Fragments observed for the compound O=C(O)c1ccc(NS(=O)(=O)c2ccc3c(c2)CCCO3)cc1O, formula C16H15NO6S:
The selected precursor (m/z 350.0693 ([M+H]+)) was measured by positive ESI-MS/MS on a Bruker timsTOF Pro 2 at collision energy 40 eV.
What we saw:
m/e, height (%), ion
134.0244, 100, C7H4NO2+
150.0192, 70, C7H4NO3+
106.0293, 40, C6H4NO+
152.0348, 24, C7H6NO3+
168.0299, 19, 
215.9965, 9, C7H6NO5S+
79.0188, 4, 
122.0241, 4, C6H4NO2+
136.0404, 4, C7H6NO2+
133.0654, 3, C9H9O+
197.0274, 3, C9H9O3S+
149.0603, 2, 
